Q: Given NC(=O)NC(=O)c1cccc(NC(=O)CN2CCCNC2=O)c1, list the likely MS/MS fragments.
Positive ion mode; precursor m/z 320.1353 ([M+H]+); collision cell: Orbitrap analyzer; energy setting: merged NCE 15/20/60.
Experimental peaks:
BIG PEAKS (above 30% of base peak): m/z 141.066 [C6H9N2O2+] 113.071 [C5H9N2O+]
MID-SIZE PEAKS (5-30%): m/z 44.049 [C2H6N+]
SMALL PEAKS (below 5%): m/z 303.111 70.065 [C4H8N+]
